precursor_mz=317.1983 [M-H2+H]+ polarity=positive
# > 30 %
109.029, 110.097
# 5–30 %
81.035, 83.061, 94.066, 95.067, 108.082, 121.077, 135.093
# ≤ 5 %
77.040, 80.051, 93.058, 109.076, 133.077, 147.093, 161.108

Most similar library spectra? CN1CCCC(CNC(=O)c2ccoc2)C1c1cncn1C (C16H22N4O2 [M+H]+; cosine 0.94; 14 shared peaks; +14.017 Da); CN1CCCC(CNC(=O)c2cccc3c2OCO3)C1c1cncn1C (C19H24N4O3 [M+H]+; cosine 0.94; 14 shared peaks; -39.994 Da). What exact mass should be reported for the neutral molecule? 318.2056. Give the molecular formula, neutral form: C17H26N4O2. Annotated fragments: 135.093 C8H11N2+; 110.097 C7H12N+; 94.066 C6H8N+; 83.061 C4H7N2+; 81.035 C5H5O+. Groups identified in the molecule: secondary amine, pyrazole. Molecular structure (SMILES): Cc1noc(C)c1CCNCC1CCCOC1c1cnn(C)c1. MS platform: Bruker timsTOF Pro 2. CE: 60 eV. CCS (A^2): 179.5.
